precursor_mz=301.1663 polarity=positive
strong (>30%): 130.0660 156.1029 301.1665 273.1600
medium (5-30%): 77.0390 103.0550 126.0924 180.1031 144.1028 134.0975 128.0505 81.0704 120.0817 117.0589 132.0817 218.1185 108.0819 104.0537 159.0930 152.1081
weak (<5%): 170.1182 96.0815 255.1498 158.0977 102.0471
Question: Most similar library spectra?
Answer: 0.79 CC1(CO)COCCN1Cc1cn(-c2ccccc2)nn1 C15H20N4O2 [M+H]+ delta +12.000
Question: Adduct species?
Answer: [M+H]+
Question: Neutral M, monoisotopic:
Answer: 300.1586
Question: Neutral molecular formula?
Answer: C16H20N4O2
Question: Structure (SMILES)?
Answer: O=C(O)CCC1CCCN1Cc1cn(-c2ccccc2)nn1
Question: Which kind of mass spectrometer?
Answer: Bruker timsTOF Pro 2
Question: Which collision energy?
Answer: stepped 20/40/60 eV
Question: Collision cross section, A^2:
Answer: 171.8
